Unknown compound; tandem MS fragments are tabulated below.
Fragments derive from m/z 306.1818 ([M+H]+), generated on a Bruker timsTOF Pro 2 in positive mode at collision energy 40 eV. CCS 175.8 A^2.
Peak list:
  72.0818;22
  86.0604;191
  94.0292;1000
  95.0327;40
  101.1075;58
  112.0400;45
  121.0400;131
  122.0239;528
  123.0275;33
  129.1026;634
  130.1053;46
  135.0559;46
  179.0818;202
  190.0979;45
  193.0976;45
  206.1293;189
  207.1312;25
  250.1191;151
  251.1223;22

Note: [M+H]+ assumed; M = 306.1818 - 1.0073 = 305.1745 Da.
Neutral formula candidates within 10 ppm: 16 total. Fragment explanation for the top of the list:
C9H23N9OS -0.3 ppm, 60%
C16H23N3O3 +1.9 ppm, 94%
C10H24N7O2P +5.3 ppm, 61%
C9H20FN9O2 +7.0 ppm, 63%
C14H22F3N3O +9.9 ppm, 55%
Assigned: C16H23N3O3; ppm error +1.9; rings + double bonds 7.
Major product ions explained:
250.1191 C12H16N3O3+, loss of butene (C4H8)
206.1293 C11H16N3O+, loss of C5H8O2
179.0818 C9H11N2O2+, loss of C7H13NO
129.1026 C6H13N2O+, loss of C10H11NO2
122.0239 C6H4NO2+, loss of C10H20N2O
94.0292 C5H4NO+, loss of C11H20N2O2
86.0604 C4H8NO+, loss of C12H16N2O2
Fragments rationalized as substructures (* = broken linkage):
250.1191 *Oc1ccc(C(=O)N2CC(=O)N(C)CC2C)nc1
129.1026 *N1CC(=O)N(C)CC1C
122.0239 *Oc1ccc(C(*)=O)nc1
94.0292 *Oc1ccc(*)nc1
Result: 4-[5-(tert-butoxy)pyridine-2-carbonyl]-1,5-dimethylpiperazin-2-one | C16H23N3O3 | CC1CN(C)C(=O)CN1C(=O)c1ccc(OC(C)(C)C)cn1
The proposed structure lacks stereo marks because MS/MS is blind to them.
